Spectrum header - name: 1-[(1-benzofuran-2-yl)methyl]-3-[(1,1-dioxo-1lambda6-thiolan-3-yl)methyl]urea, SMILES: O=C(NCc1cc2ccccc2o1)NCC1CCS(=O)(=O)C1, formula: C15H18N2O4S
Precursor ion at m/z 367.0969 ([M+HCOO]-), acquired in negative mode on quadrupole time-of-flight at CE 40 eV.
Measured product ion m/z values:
strong (>30%): 146.061
medium (5-30%): 119.050 215.050
